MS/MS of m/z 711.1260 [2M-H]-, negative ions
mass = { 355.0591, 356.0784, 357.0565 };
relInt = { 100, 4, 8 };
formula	C15H17FN2O3S2
fragments	355.0591 C15H16FN2O3S2-
instrument	Bruker timsTOF Pro 2
collision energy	20 eV
ccs	240.6
